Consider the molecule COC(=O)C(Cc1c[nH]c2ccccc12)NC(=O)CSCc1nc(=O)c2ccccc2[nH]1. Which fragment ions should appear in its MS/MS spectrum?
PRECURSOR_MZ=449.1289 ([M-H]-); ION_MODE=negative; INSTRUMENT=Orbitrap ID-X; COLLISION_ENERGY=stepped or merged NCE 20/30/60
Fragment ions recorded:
HIGH (above 30% of base peak): 159.0551 | MID (5-30%): 255.0757, 286.0815, 415.1390 | LOW (below 5%): 449.1267 [C23H21N4O4S-], 189.0113 [C9H5N2OS-], 210.0657, 190.0191, 141.0448, 41.9980 [CNO-], 254.0554, 116.0496 [C8H6N-]
